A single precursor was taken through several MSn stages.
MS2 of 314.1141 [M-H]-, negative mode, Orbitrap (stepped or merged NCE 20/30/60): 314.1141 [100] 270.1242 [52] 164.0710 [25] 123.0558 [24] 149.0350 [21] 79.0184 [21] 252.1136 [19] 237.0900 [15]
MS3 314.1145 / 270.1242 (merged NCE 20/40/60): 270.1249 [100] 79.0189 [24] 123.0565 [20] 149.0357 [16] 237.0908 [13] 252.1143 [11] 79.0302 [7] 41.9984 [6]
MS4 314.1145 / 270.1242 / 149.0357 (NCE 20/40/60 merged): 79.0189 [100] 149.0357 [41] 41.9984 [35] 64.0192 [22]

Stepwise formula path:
C16H16N3O4-, minus CO2 gives C15H16N3O2-, minus C8H11N gives C7H5N2O2-
Best-fit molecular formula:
C16H17N3O4
Give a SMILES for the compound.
Cc1n[nH]c(=O)c(C(=O)N(C)Cc2ccc(C(=O)O)cc2)c1C
